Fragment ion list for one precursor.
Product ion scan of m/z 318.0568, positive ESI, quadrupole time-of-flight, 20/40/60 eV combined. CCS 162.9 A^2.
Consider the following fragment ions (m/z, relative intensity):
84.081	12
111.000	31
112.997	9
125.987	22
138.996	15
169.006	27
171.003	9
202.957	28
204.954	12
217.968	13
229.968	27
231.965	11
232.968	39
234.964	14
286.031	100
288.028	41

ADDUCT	[M+H]+
NEUTRAL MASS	317.0489
PRECURSOR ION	C13H17ClNO4S+
FRAGMENTS	286.031 C12H13ClNO3S+; 232.968 C8H6ClO4S+; 202.957 C7H4ClO3S+; 169.006 C8H6ClO2+; 111.000 C6H4Cl+
FORMULA	C13H16ClNO4S
GROUPS	ester; methoxy; sulfonamide; benzene ring; piperidine; aryl chloride
SMILES	C1CCCCN1S(=O)(=O)c1cc(Cl)ccc1C(=O)OC
